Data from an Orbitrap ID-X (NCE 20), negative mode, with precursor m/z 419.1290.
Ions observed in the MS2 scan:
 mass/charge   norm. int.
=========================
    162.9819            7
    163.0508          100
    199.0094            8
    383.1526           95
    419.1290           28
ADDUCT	[M+Cl]-
FORMULA	C20H21FN4O3
NEUTRAL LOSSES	ClH (hydrogen chloride) to 383.1526
SMILES	Cn1c(=O)oc2cc(NC(=O)NCC3CCN(c4ccc(F)cc4)C3)ccc21
